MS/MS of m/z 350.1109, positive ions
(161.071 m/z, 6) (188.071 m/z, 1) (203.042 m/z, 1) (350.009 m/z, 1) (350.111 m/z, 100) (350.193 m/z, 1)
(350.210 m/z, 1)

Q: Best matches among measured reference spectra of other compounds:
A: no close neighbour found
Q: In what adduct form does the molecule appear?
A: [M+H]+
Q: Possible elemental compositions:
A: C17H14F3N3O2 (-0.5 ppm), C22H17ClFN (+0.8 ppm), C8H16F4N7O2P (-0.9 ppm), C12H23ClF2NO4P (+4.3 ppm); 44 CHNOPSFCl formulas within 5 ppm
Q: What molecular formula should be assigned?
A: C17H14F3N3O2
Q: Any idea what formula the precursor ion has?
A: C17H15F3N3O2+
Q: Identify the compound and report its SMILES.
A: Cn1nccc1-c1ccc(CNC(=O)c2ccccc2C(F)(F)F)o1
Q: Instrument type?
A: Orbitrap ID-X
Q: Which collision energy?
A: NCE 20%
